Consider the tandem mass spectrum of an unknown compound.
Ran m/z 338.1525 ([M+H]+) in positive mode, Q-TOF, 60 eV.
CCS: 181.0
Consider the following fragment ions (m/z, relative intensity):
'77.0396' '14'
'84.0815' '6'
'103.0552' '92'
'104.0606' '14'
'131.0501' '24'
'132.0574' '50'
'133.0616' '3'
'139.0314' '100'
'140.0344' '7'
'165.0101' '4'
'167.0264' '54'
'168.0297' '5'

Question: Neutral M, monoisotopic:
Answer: 337.1445
Question: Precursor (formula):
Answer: C18H25ClNO3+
Question: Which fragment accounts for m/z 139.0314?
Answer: C8H8Cl+
Question: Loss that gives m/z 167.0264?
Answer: C9H17NO2
Question: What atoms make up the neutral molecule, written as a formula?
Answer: C18H24ClNO3
Question: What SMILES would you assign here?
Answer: CCCC1(O)CCN(C(=O)C2CCOc3ccc(Cl)cc32)CC1
Question: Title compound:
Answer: 1-(6-chloro-3,4-dihydro-2H-1-benzopyran-4-carbonyl)-4-propylpiperidin-4-ol
